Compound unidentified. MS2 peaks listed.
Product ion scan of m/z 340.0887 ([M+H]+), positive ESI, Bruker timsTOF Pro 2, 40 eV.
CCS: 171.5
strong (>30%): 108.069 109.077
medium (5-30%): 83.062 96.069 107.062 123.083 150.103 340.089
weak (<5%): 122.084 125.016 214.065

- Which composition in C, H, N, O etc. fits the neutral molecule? C15H18ClN3O2S
- SMILES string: Cc1cccc(Cl)c1S(=O)(=O)N1CCC(c2nccn2C)C1
